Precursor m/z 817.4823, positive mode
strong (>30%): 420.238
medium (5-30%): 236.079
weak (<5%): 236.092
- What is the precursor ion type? [2M+Na]+
- Write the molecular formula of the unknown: C22H31N5O2
- Functional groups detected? tertiary amine, urea, benzene ring, piperidine, morpholine, imidazole
- Molecular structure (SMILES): O=C(NCc1nc2ccccc2n1C1CC1)N1CCC(C)(N2CCOCC2)CC1
- Which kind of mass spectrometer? Bruker timsTOF Pro 2
- CE: stepped 20/40/60 eV
- CCS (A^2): 288.2
